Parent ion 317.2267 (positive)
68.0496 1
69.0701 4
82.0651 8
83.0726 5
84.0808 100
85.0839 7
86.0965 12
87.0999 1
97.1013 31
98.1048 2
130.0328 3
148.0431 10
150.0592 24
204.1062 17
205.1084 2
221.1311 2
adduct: [M+H]+
formula: C16H32N2O2S
precursor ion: C16H33N2O2S+
fragments: 150.0592 C5H12NO2S+; 97.1013 C7H13+; 84.0808 C5H10N+
diagnostic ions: 84.0808 = tetrahydropyridinium (piperidine type)
smiles: CC(C)CS(=O)(=O)N1CCC(NC(C)C2CCCC2)CC1
instrument: Bruker timsTOF Pro 2
collision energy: 40 eV
ccs: 175.6
